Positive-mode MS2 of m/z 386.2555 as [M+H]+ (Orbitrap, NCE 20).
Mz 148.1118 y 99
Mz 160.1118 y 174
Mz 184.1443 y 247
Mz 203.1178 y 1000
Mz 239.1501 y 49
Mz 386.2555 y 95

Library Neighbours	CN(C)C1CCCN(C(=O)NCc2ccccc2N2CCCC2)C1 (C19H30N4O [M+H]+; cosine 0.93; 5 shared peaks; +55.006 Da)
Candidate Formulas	C12H33FN9O2P (+0.9 ppm), C21H31N5O2 (+1.2 ppm), C16H32ClN9 (+3.4 ppm); 16 CHNOPSFCl formulas within 5 ppm
Formula	C21H31N5O2
Fragments	239.1501 C11H19N4O2+; 203.1178 C12H15N2O+; 184.1443 C9H18N3O+; 160.1118 C11H14N+; 148.1118 C10H14N+
Smiles	O=C(NCc1ccccc1N1CCCC1)N1CCN(C(=O)N2CCCC2)CC1
